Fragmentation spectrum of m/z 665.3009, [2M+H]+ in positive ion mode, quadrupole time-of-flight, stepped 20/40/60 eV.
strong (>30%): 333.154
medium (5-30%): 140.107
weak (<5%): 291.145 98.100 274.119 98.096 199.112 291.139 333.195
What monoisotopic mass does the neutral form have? 332.1460
Looking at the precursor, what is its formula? C28H39F6N8O4+
Which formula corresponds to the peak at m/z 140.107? C8H14NO+
Q: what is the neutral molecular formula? C14H19F3N4O2
Compute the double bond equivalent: 6
Compound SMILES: CC(=O)N1CCCC(NC(=O)c2cc(C(F)(F)F)n(C)n2)CC1
